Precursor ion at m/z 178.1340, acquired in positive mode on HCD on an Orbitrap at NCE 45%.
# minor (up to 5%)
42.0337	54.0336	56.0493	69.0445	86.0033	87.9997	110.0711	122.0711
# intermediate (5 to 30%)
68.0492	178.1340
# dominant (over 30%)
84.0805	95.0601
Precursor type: [M+H]+
Composition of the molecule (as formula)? C10H15N3
Propose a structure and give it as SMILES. Cc1nccnc1N1CCCCC1
What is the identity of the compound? Modaline
